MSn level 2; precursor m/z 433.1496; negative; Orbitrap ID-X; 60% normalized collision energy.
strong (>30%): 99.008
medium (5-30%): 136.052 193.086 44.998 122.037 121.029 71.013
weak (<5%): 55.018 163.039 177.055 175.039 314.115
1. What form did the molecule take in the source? [M+HCOO]-
2. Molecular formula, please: C21H24O7
3. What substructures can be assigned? lactone, phenol, alcohol, methoxy, benzene ring
4. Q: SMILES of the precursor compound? COc1cc(CC2(O)C(=O)OCC2Cc2ccc(OC)c(OC)c2)ccc1O
5. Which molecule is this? Trachelogenin
